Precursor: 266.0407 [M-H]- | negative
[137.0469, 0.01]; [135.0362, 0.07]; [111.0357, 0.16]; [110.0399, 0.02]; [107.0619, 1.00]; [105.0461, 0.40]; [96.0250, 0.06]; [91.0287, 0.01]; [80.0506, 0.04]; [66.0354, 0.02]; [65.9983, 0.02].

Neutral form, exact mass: 267.0478
Which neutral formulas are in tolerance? C11H10FN3O2S (+0.8 ppm), C13H14ClNOS (-1.8 ppm), C9H12F2NO4P (+2.9 ppm), C10H9N3O6 (-4.3 ppm), C12H11FNO3P (+7.2 ppm); 33 CHNOPSFCl formulas within 10 ppm
Molecular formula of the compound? C11H10FN3O2S
Fragmentation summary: 107.0619 C6H7N2-, 105.0461 C6H5N2-, 96.0250 C5H3FN-, 80.0506 C5H6N-
Write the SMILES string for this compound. Cc1ccnc(NS(=O)(=O)c2cncc(F)c2)c1
Which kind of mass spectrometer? Bruker timsTOF Pro 2
CE: 60 eV
Collision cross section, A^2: 154.7
